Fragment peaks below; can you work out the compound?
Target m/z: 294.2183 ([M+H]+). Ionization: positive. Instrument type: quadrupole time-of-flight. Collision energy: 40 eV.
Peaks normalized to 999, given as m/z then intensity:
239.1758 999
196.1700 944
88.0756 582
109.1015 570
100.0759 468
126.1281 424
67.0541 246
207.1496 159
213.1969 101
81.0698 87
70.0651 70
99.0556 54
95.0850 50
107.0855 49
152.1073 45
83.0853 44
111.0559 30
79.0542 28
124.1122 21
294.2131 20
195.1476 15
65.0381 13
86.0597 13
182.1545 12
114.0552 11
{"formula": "C16H27N3O2", "name": "1-({1-[(morpholin-4-yl)methyl]cyclohexyl}methyl)-3-(prop-2-yn-1-yl)urea", "smiles": "C#CCNC(=O)NCC1(CN2CCOCC2)CCCCC1"}
